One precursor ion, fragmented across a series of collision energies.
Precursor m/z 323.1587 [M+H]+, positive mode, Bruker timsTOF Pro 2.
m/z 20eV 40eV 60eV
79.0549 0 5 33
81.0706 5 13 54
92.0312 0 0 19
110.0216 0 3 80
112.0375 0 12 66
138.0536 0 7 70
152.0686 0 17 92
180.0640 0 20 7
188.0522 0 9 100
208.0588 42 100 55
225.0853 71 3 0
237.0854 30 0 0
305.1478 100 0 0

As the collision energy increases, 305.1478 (C14H20F3N2O2+) gives way to 188.0522 (C8H8F2NO2+) as the dominant ion.
Assigned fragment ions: 305.1478 C14H20F3N2O2+; 237.0854 C9H12F3N2O2+; 225.0853 C8H12F3N2O2+; 208.0588 C8H9F3NO2+; 188.0522 C8H8F2NO2+; 180.0640 C7H9F3NO+; 152.0686 C6H9F3N+; 138.0536 C5H7F3N+
Write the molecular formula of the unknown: C14H21F3N2O3
Can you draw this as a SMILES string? O=C(NCC1CCCC1O)C1CCCN(CC(F)(F)F)C1=O
Common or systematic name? N-{[(1S,2R)-2-hydroxycyclopentyl]methyl}-2-oxo-1-(2,2,2-trifluoroethyl)piperidine-3-carboxamide
